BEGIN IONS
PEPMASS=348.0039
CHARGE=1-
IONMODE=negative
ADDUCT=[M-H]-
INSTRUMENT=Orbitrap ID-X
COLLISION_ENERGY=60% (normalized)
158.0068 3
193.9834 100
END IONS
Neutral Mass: 349.0110
Formula: C15H12ClN3OS2
Fragments: 193.9834 C9H5ClNS-
Smiles: CC(=O)Nc1nc(CSc2ccnc3cc(Cl)ccc23)cs1
